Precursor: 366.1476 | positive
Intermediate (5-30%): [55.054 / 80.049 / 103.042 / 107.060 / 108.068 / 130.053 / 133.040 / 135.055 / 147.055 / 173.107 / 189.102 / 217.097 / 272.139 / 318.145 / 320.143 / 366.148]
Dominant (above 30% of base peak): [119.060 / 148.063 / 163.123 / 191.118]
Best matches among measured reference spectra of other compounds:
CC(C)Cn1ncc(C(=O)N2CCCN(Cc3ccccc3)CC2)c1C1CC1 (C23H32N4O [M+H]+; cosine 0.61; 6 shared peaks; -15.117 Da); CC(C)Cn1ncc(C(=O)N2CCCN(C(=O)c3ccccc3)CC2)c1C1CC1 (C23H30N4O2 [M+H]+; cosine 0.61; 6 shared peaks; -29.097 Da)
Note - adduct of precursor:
[M+H]+
What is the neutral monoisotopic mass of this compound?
365.1409
Top-ranked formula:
C17H23N3O4S
Fragmentation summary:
191.118 C11H15N2O+, 163.123 C10H15N2+, 148.063 C8H8N2O+
Please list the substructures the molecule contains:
carboxylic acid, lactam, urea, thioether, benzene ring
SMILES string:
CSCCC(NC(=O)N1c2ccccc2NC(=O)C1C(C)C)C(=O)O
MS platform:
Orbitrap ID-X, MSn scans merged into one pseudo-MS2
Which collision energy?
NCE 15/20/40/60 merged
